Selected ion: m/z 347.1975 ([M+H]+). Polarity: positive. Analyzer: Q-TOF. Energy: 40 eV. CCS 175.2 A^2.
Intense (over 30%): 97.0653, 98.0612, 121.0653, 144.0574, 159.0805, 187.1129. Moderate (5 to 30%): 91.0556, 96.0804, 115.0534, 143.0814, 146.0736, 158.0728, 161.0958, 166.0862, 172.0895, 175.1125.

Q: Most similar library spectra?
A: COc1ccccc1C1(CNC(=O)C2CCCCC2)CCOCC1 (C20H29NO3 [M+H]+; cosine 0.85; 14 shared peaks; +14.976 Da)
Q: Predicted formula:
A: C19H26N2O4
Q: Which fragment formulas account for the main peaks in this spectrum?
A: 187.1129 C13H15O+; 159.0805 C11H11O+; 144.0574 C10H8O+; 121.0653 C8H9O+; 97.0653 C6H9O+
Q: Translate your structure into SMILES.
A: c1cc(C2(CNC(=O)C3CC(=O)N(C)C3)CCOCC2)ccc1OC
